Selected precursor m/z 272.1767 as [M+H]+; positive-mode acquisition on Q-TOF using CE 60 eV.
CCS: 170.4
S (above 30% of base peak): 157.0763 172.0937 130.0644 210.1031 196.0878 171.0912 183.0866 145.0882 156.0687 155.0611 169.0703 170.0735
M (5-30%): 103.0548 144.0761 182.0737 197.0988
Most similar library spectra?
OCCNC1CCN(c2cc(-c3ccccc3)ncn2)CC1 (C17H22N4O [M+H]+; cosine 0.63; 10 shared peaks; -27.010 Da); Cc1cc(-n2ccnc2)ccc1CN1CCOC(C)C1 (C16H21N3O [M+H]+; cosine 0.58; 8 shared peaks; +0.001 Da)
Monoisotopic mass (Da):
271.1685
Elemental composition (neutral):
C16H21N3O
Interpreted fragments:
210.1031 C13H12N3+; 196.0878 C12H10N3+; 182.0737 C11H8N3+; 171.0912 C11H11N2+; 170.0735 C10H8N3+; 157.0763 C10H9N2+; 156.0687 C10H8N2+; 155.0611 C10H7N2+
Which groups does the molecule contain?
alcohol, benzene ring, pyrimidine
Proposed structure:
CC(C)c1ccc2ncnc(NC3(C(C)O)CC3)c2c1
Which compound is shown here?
1-(1-{[6-(propan-2-yl)quinazolin-4-yl]amino}cyclopropyl)ethan-1-ol
